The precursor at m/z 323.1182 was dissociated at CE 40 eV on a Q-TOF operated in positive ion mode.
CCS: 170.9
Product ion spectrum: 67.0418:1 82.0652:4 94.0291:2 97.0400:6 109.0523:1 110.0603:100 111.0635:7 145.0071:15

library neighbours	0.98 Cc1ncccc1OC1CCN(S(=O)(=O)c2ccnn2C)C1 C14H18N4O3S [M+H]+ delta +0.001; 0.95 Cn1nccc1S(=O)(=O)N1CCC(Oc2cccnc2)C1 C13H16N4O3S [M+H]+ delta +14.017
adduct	[M+H]+
formula	C14H18N4O3S
precursor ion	C14H19N4O3S+
smiles	Cc1ccc(OC2CCN(S(=O)(=O)c3ccnn3C)C2)cn1
